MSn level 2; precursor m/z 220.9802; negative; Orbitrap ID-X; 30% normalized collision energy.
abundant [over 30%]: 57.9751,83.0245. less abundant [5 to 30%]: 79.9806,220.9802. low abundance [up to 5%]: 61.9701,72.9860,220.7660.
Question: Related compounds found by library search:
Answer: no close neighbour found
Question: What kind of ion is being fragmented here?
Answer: [M-H]-
Question: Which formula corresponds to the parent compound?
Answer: C4H6N4O3S2
Question: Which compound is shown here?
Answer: acetazolamide
Question: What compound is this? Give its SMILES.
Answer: CC(=O)Nc1nnc(S(N)(=O)=O)s1
